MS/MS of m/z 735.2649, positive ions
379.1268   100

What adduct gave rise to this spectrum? [2M+Na]+. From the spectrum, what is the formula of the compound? C19H20N2O5. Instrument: Bruker timsTOF Pro 2. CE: 20/40/60 eV combined. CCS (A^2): 248.0.
